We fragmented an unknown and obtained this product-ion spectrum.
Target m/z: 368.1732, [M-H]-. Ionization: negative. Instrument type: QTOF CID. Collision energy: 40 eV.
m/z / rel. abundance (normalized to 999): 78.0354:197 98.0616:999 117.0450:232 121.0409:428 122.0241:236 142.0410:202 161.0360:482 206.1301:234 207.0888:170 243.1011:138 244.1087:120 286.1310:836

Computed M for [M-H]-: 368.1732 + 1.0073 = 369.1805
With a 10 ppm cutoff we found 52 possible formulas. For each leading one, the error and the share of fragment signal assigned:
C19H23N5O3 +1.0 ppm, 100%
C14H24ClN9O +3.4 ppm, 100%
C17H28N3O4P -3.4 ppm, 100%
C13H24N9O2P +3.8 ppm, 100%
Tied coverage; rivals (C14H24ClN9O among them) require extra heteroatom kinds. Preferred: C19H23N5O3, +1.0 ppm, RDBE 11.
Can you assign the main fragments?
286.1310 C14H16N5O2-, loss of C5H6O
161.0360 C8H5N2O2-, loss of C11H17N3O
122.0241 C6H4NO2-, loss of C13H18N4O
121.0409 C6H5N2O-, loss of C13H17N3O2
98.0616 C5H8NO-, loss of C14H14N4O2
What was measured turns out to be O=C(NCC(=O)N1CCCCC1c1nnc(C2CCC2)o1)c1cccnc1, i.e. C19H23N5O3.
